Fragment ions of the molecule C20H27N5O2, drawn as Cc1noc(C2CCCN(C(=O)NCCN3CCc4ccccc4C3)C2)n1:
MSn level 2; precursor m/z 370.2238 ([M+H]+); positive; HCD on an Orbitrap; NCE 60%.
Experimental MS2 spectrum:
#Product m/z  I  label
56.0493  11  C3H6N+
88.0391  32
99.0551  100  C4H7N2O+
119.0853  23  C9H11+
160.1119  7  C11H14N+
181.0971  7
203.1178  33  C12H15N2O+
237.1344  7  C11H17N4O2+
